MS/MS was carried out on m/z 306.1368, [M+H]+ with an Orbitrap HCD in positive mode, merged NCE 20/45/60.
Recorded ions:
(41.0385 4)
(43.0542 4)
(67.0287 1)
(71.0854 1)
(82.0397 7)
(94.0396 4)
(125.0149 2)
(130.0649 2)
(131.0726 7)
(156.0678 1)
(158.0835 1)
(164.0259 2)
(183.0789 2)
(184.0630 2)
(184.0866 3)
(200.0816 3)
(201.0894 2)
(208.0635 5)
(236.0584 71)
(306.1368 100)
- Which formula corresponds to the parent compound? C16H20ClN3O
- Connectivity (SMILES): Cc1c(Cl)cccc1-n1ccnc(NCCC(C)C)c1=O
